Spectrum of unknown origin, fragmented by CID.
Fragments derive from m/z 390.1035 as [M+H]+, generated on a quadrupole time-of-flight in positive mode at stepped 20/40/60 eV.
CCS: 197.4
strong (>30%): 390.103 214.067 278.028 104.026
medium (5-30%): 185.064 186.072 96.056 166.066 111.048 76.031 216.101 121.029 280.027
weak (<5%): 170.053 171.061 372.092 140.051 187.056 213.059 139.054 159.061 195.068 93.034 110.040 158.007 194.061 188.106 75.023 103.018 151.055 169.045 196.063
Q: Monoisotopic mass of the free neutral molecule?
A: 389.0958
Q: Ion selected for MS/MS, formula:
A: C17H17FN5O3S+
Q: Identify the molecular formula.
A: C17H16FN5O3S
Q: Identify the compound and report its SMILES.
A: c1(NS(=O)(=O)c2ccc(C(=O)NCc3ncnn3C)cc2)ccccc1F
